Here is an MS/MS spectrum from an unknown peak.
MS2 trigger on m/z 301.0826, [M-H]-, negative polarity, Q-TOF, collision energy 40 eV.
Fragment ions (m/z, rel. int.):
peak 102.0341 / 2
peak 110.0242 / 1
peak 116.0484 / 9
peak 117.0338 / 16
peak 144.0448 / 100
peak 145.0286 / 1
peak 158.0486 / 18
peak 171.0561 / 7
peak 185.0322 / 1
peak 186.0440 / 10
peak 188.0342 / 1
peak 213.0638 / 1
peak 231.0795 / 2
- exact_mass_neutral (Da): 302.0903
- Exercise: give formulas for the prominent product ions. 186.0440 C10H6N2O2-; 158.0486 C9H6N2O-; 144.0448 C9H6NO-
- Assignment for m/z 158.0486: C9H6N2O-
- What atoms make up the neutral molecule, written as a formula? C15H14N2O5
- Degree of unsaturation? 10
- Suggested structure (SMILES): O=C(O)C1CN(C(=O)c2coc(-c3ccccc3)n2)CCO1
